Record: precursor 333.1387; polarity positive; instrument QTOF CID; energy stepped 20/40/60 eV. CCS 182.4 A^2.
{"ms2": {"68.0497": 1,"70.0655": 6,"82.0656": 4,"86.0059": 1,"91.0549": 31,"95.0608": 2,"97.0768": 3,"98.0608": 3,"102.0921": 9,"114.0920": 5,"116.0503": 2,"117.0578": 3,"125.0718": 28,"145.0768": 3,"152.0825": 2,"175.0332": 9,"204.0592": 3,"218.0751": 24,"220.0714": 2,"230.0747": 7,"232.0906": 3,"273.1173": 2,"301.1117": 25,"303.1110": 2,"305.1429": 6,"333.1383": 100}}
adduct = [M+H]+
candidate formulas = C16H17F5N2 (+0.7 ppm), C16H20N4O2S (+2.2 ppm), C12H25FO7S (+2.8 ppm), C14H19F3N4S (+9.5 ppm); 65 CHNOPSFCl formulas within 10 ppm
formula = C16H20N4O2S
precursor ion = C16H21N4O2S+
fragments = 301.1117 C15H17N4OS+, 218.0751 C11H12N3S+, 125.0718 C6H9N2O+, 102.0921 C5H12NO+, 91.0549 C7H7+
rdbe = 9
smiles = COCCN1CCN(c2nnc(Cc3ccccc3)s2)CC1=O
